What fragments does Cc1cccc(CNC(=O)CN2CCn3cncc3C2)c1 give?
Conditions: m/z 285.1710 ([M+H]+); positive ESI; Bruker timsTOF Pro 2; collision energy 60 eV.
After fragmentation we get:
m/z       RA
===================
105.0704  999
81.0455   578
79.0547   303
77.0394   272
103.0552  249
95.0620   136
122.0711  79
109.0765  73
83.0609   65
107.0614  57
136.0881  42
82.0664   40
Collision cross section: 165.8
